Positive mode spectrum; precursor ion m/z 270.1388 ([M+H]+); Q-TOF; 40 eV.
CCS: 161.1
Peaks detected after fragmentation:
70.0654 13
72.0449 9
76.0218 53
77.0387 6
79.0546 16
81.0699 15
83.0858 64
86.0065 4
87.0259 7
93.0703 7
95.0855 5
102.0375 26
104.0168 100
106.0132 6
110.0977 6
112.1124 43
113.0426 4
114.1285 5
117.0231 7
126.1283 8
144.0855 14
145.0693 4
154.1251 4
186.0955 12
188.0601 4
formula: C11H19N5OS
groups: amide; thioether
smiles: CN(C(=O)CSc1nnnn1C)C1CCCCC1
